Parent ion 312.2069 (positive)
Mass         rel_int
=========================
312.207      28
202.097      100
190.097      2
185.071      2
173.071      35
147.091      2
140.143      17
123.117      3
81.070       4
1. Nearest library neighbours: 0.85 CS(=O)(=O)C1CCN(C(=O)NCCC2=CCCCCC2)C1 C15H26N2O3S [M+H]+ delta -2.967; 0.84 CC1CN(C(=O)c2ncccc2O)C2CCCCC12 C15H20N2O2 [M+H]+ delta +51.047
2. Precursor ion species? [M+H]+
3. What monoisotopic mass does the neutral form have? 311.1998
4. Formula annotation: C19H25N3O
5. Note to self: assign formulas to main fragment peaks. 202.097 C11H12N3O+; 173.071 C10H9N2O+; 140.143 C9H18N+; 123.117 C9H15+; 81.070 C6H9+
6. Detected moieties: urea; benzene ring; indole
7. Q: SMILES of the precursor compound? Cn1ccc2ccc(NC(=O)N3CC4CCCCCCC43)cc21
8. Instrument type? Orbitrap ID-X
9. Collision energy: NCE 20
